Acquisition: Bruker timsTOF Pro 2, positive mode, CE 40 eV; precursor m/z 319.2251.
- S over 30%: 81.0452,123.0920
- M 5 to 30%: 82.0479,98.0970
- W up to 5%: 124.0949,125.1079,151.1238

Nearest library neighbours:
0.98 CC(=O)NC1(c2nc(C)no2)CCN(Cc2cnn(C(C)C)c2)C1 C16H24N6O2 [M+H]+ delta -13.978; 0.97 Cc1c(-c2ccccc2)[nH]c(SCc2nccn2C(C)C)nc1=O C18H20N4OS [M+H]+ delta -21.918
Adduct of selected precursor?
[M+H]+
Formula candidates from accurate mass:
C16H26N6O (+3.2 ppm), C20H30O3 (-5.3 ppm), C18H35ClS (+9.5 ppm); 14 CHNOPSFCl formulas within 10 ppm
So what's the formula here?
C16H26N6O
Known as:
{1-[(1R,2S)-2-({[1-(propan-2-yl)-1H-pyrazol-3-yl]methyl}amino)cyclohexyl]-1H-1,2,3-triazol-4-yl}methanol
Candidate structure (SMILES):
CC(C)n1ccc(CNC2CCCCC2n2cc(CO)nn2)n1
